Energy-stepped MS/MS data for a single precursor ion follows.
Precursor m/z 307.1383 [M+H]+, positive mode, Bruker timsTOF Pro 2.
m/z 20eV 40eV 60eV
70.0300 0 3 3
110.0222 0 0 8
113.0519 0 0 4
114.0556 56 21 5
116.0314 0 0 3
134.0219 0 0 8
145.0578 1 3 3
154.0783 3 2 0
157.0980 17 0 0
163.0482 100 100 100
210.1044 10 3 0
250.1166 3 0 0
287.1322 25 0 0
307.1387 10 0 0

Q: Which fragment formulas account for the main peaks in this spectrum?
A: 287.1322 C12H17F2N4O2+, 163.0482 C6H6F3N2+, 157.0980 C7H13N2O2+, 114.0556 C5H8NO2+
Q: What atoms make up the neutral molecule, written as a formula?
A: C12H17F3N4O2
Q: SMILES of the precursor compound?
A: CN(Cc1cn(C)nc1C(F)(F)F)C(=O)N1CCOCC1
